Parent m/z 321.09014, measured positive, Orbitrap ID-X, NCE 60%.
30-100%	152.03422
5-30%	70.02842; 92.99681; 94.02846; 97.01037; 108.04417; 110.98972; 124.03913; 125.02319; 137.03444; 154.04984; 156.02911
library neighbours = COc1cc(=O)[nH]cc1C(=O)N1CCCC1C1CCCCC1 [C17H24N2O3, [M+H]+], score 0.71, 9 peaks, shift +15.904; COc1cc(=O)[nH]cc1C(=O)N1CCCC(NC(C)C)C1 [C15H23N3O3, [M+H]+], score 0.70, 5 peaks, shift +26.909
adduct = [M+H]+
formula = C15H16N2O4S
fragments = 154.04984 C7H8NO3+, 152.03422 C7H6NO3+, 137.03444 C6H5N2O2+, 124.03913 C6H6NO2+, 108.04417 C6H6NO+, 97.01037 C5H5S+, 94.02846 C5H4NO+, 70.02842 C3H4NO+
smiles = COc1cc(=O)[nH]cc1C(=O)N1CCOC(c2ccsc2)C1
